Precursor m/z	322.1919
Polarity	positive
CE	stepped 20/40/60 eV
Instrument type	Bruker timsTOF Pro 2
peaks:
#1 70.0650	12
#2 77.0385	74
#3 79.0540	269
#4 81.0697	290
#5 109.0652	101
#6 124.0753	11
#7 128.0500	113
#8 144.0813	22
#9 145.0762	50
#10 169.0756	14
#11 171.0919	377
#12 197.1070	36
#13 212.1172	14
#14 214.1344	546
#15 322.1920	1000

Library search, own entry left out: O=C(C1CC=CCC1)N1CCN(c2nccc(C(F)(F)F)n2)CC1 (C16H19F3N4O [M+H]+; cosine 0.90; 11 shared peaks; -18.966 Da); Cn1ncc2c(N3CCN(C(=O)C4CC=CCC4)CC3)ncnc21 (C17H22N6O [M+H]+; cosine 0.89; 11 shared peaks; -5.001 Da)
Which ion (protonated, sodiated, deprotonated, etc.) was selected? [M+H]+
Determine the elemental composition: C20H23N3O
What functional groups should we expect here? amide, benzene ring, pyridine, piperazine
Which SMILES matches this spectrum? O=C(C1CC12CCC2)N1CCN(c2ccc3ccccc3n2)CC1
Proposed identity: 2-(4-{spiro[2.3]hexane-1-carbonyl}piperazin-1-yl)quinoline
